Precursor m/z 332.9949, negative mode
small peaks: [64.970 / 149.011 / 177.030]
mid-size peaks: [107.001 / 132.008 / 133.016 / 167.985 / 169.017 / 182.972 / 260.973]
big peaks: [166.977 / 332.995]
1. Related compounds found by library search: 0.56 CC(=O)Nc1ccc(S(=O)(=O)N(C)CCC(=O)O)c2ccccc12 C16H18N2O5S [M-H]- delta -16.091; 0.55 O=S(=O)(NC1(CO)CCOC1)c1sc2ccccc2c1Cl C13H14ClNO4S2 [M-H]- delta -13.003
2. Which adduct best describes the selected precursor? [M-H]-
3. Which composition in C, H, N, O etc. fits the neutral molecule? C11H11ClN2O6S
4. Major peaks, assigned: 260.973 C8H6ClN2O4S-, 167.985 C7H3ClNO2-, 132.008 C7H2NO2-, 64.970 HO2S-
5. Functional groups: carboxylic acid, sulfonamide, benzene ring, aryl chloride
6. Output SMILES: CN(CCC(=O)O)S(=O)(=O)c1cc2oc(=O)[nH]c2cc1Cl
7. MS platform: Orbitrap ID-X
8. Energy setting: NCE 20/45/60 merged
